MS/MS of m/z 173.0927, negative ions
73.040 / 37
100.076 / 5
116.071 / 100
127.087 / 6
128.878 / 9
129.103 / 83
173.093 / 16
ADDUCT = [M-H]-
CANDIDATE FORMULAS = C7H14N2O3 (-2.7 ppm)
FORMULA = C7H14N2O3
FRAGMENTS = 129.103 C6H13N2O-; 127.087 C6H11N2O-; 116.071 C5H10NO2-; 100.076 C5H10NO-; 73.040 C2H5N2O-
CLASS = Amino acids, peptides, and analogues
GROUPS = carboxylic acid; amide; primary amine
SMILES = CC(C)C(NC(=O)CN)C(=O)O
NAME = Glycyl-L-valine
INSTRUMENT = Orbitrap ID-X
COLLISION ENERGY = 30% (normalized)
